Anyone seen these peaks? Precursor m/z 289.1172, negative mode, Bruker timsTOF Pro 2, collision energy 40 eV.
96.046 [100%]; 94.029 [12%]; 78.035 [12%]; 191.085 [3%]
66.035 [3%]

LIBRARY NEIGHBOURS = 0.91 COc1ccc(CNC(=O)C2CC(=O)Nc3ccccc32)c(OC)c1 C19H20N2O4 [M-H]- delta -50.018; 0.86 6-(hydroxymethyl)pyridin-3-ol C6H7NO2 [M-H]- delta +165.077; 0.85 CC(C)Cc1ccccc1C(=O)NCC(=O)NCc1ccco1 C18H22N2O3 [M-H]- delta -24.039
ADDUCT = [M-H]-
NEUTRAL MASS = 290.1242
CANDIDATE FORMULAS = C13H17F3N2O2 (+0.9 ppm), C8H15FN8O3 (-2.2 ppm), C16H19FN2S (-2.8 ppm), C8H18N8O2S (-9.9 ppm); 28 CHNOPSFCl formulas within 10 ppm
FORMULA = C13H17F3N2O2
FRAGMENTS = 96.046 C5H6NO-, 94.029 C5H4NO-, 78.035 C5H4N-
SMILES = O=C(NCc1ccco1)NC1CCCC(C(F)(F)F)C1
